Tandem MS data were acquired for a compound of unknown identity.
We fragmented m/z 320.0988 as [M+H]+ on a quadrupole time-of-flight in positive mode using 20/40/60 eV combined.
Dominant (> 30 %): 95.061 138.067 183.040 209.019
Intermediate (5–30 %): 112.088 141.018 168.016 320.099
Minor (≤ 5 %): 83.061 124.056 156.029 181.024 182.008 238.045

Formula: C14H14FN5OS
Smiles: Cc1cc2sc(NC(=O)NCc3ccnn3C)nc2cc1F
Name: 3-(5-fluoro-6-methyl-1,3-benzothiazol-2-yl)-1-[(1-methyl-1H-pyrazol-5-yl)methyl]urea
